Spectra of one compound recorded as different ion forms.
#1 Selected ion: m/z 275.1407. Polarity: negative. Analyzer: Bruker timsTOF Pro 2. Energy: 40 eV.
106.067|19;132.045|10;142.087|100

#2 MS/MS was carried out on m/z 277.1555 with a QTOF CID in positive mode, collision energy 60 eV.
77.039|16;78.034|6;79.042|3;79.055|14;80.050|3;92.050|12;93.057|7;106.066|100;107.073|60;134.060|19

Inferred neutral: 276.1480 from 275.1407 as [M-H]-, 276.1482 from 277.1555 as [M+H]+
- Give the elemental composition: C15H20N2O3
- Peak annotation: from the [M+H]+ precursor, 134.060 C8H8NO+; 107.073 C7H9N+; 106.066 C7H8N+; 79.055 C6H7+; 77.039 C6H5+
- Structure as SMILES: Cc1ccncc1CC(=O)N1CCC(C)(C(=O)O)CC1
